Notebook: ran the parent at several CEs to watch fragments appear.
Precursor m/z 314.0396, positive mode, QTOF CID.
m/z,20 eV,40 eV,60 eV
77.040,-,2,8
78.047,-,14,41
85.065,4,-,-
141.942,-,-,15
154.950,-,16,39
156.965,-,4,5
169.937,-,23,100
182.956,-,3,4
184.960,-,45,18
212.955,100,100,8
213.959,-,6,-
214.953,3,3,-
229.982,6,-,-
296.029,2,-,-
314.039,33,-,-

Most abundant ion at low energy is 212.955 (C8H6BrO2+); at high energy it is 169.937 (C6H3BrO+).
{"adduct": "[M+H]+", "formula": "C13H16BrNO3", "smiles": "COc1ccc(Br)c(C(=O)NCC2CCCO2)c1"}
